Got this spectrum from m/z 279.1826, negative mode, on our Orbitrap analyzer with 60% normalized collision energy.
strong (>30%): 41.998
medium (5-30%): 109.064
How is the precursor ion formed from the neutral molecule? [M-H]-. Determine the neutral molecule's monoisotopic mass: 280.1899. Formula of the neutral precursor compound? C14H24N4O2. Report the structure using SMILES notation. CCc1nn(C)cc1NC(=O)NCC1(O)CCCCC1.
